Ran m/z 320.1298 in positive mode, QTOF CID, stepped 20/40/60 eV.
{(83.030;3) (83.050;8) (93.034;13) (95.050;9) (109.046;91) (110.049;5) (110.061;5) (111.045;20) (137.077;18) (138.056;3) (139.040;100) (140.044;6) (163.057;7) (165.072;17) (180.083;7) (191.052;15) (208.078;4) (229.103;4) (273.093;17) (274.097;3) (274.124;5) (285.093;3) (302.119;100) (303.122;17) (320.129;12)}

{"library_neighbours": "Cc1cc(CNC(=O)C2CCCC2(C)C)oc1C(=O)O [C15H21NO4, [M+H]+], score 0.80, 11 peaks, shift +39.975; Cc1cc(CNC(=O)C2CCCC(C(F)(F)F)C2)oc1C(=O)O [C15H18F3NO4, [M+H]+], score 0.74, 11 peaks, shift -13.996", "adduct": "[M+H]+", "candidate_formulas": "C17H18FNO4 (+1.7 ppm), C13H23ClN3O2P (+2.8 ppm), C12H19ClFN5O2 (+4.4 ppm), C9H23ClFN5O2S (-6.2 ppm); 45 CHNOPSFCl formulas within 10 ppm", "formula": "C17H18FNO4", "precursor_ion": "C17H19FNO4+", "fragments": "302.119 C17H17FNO3+, 273.093 C16H14FO3+, 165.072 C10H10FO+, 137.077 C9H10F+, 109.046 C7H6F+", "neutral_losses": "H2O (water) to 302.119", "rdbe": "9", "groups": "carboxylic acid; amide; benzene ring; furan; aryl fluoride", "smiles": "Cc1cc(CNC(=O)C(C)Cc2cccc(F)c2)oc1C(=O)O"}
